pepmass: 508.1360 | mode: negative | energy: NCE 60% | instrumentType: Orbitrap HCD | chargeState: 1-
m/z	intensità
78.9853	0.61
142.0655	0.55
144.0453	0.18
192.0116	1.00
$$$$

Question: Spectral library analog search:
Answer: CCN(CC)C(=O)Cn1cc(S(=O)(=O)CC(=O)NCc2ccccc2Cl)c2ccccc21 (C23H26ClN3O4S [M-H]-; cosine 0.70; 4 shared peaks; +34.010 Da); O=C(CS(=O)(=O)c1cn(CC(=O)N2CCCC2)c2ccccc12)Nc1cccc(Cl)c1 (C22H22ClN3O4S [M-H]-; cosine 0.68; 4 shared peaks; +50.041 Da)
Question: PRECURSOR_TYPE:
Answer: [M+HCOO]-
Question: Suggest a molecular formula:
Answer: C22H23F2N3O4S
Question: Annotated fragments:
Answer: 78.9853 CH3O2S-
Question: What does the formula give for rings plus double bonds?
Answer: 12
Question: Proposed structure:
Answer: CCN(CC)C(=O)Cn1cc(S(=O)(=O)CC(=O)Nc2ccc(F)cc2F)c2ccccc21
